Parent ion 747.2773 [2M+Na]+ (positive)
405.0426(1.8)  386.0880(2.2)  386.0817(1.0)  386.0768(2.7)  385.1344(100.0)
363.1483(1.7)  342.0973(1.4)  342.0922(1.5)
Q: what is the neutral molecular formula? C19H20F2N2O3. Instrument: Bruker timsTOF Pro 2. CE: 40 eV. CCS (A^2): 258.2.
